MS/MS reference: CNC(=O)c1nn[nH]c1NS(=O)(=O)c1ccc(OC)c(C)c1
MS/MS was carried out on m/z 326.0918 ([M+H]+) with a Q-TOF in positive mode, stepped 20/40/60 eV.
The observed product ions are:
77.039 11
91.055 49
105.034 5
106.042 8
121.065 28
137.060 17
149.072 11
169.032 3
185.028 100
